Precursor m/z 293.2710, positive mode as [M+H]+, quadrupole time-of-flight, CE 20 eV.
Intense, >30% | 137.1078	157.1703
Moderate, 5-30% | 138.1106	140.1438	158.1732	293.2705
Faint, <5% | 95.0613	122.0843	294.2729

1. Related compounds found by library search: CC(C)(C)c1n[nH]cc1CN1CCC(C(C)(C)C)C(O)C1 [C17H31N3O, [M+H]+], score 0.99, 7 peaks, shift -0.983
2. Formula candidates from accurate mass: C14H33FN4O (-0.4 ppm), C17H32N4 (+3.5 ppm)
3. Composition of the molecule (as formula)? C17H32N4
4. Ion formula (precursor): C17H33N4+
5. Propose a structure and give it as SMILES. CC1(C)CC(NCc2c[nH]nc2C(C)(C)C)CC(C)(C)N1
